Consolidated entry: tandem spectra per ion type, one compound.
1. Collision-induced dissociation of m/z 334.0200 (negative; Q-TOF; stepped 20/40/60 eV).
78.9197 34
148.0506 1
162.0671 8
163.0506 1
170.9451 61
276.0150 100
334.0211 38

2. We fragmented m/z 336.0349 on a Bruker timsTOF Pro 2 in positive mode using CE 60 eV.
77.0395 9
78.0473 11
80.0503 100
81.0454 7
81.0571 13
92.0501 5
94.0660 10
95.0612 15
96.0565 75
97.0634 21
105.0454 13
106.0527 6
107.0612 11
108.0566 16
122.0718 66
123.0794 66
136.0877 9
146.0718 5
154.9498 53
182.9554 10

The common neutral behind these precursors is 335.0273 from 334.0200 as [M-H]-; 335.0276 from 336.0349 as [M+H]+.
Formula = C14H14BrN3O2
Fragments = from the [M+H]+ precursor, 154.9498 C6H4Br+, 122.0718 C6H8N3+, 108.0566 C5H6N3+, 96.0565 C4H6N3+, 95.0612 C5H7N2+
Smiles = O=C(COc1ccc(Br)cc1)Nc1cc(C2CC2)n[nH]1
